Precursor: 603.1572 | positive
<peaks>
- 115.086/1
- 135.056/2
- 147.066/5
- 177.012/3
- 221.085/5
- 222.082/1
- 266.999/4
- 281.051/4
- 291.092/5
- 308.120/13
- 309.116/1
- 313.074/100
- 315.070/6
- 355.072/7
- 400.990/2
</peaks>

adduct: [2M+Na]+
neutral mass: 290.0837
formula: C13H14N4O2S
precursor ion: C26H28N8NaO4S2+
fragments: 221.085 C10H13N4S+; 147.066 C7H7N4+
smiles: NC(=O)C1CCN(C(=O)c2cc(-c3cccs3)[nH]n2)C1
instrument: Bruker timsTOF Pro 2
collision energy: 40 eV
ccs: 231.3
